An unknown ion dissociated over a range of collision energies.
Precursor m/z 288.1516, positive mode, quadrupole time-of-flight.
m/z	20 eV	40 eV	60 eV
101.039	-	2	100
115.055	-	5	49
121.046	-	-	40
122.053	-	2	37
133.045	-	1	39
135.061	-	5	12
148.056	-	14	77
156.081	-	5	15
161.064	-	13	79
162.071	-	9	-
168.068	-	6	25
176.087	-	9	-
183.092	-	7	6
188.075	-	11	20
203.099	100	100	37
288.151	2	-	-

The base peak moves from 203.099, C12H12FN2+, at the lowest energy to 101.039, C8H5+, at the highest.
1. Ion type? [M+H]+
2. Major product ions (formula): 203.099 C12H12FN2+; 188.075 C11H9FN2+; 168.068 C11H8N2+; 161.064 C10H8FN+; 148.056 C9H7FN+; 122.053 C8H7F+; 121.046 C8H6F+; 101.039 C8H5+
3. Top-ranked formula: C16H18FN3O
4. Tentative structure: Cc1cnn(-c2ccc(C(C)NC(=O)C3CC3)cc2F)c1
